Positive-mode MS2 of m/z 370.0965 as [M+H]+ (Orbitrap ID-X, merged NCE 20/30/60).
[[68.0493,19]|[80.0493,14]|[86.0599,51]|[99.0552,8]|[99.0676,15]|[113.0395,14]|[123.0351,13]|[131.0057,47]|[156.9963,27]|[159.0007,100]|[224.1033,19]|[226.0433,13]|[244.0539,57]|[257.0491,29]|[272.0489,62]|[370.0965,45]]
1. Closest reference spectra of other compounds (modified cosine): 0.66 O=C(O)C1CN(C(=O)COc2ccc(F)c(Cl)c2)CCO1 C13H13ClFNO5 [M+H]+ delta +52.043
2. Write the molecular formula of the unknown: C16H17ClFN3O4
3. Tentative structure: CCc1nnc(C2CC(O)CN2C(=O)COc2ccc(F)c(Cl)c2)o1
